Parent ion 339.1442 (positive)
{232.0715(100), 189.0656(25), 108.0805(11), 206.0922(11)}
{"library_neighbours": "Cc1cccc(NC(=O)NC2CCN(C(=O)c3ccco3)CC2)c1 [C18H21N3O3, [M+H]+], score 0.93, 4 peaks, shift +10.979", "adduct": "[M+H]+", "neutral_mass": "338.1379", "candidate_formulas": "C13H19ClN8O (-0.3 ppm), C10H19F5N4O3 (-2.4 ppm), C18H18N4O3 (-2.9 ppm); 29 CHNOPSFCl formulas within 5 ppm", "formula": "C18H18N4O3", "precursor_ion": "C18H19N4O3+", "groups": "urea, benzene ring, furan", "smiles": "Cc1cccc(NC(=O)NCCn2nc(-c3ccco3)ccc2=O)c1", "instrument": "Orbitrap ID-X", "collision_energy": "NCE 20%"}
